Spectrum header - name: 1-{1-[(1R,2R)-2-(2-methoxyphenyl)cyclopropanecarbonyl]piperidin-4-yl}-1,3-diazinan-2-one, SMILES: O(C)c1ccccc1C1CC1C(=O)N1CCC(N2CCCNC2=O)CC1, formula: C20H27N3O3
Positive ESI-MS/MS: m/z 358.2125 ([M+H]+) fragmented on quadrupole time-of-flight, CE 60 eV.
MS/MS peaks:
160.053 100
147.082 16
144.058 18
143.050 8
132.058 33
131.050 49
127.055 16
117.071 9
115.055 36
101.072 13
91.055 36
84.081 9
